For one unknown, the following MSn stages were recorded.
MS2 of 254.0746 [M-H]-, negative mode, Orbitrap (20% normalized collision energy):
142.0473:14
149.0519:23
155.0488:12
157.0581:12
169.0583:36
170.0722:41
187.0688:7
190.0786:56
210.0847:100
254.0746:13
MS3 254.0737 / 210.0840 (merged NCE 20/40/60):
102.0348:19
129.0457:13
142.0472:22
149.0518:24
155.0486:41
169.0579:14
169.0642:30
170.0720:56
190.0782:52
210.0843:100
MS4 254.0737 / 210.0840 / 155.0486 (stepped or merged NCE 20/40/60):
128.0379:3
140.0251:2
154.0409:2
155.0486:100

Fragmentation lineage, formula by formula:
C11H10F2N3O2-, minus CO2 gives C10H10F2N3-, minus CH5F2 gives C9H5N3-
1. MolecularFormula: C11H11F2N3O2
2. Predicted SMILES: Cc1cc(C(F)F)c2c(C)nn(CC(=O)O)c2n1
